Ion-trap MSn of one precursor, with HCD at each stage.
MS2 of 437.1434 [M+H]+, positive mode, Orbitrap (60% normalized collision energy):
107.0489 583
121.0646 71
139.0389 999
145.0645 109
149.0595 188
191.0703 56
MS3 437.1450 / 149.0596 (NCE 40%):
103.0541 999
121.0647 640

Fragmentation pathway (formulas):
C21H25O10+, minus C12H16O8 gives C9H9O2+
{"formula": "C21H24O10", "class": "Flavonoid glycosides", "smiles": "OCC1OC(Oc2cc(O)c3c(c2)OC(c2ccc(O)cc2)C(O)C3)C(O)C(O)C1O"}
